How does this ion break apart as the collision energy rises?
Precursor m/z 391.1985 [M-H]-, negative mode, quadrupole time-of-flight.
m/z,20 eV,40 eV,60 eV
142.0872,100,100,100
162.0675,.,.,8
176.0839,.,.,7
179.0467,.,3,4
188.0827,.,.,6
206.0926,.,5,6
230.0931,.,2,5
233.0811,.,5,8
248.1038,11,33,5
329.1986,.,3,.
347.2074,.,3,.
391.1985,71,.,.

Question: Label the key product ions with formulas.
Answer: 248.1038 C12H14N3O3-; 142.0872 C7H12NO2-
Question: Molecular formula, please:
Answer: C19H28N4O5
Question: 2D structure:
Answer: Cc1nc(N2CCOCC2)[nH]c(=O)c1CCC(=O)NC1(C(=O)O)CCCCC1
Question: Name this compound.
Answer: 1-{3-[4-methyl-2-(morpholin-4-yl)-6-oxo-1,6-dihydropyrimidin-5-yl]propanamido}cyclohexane-1-carboxylic acid
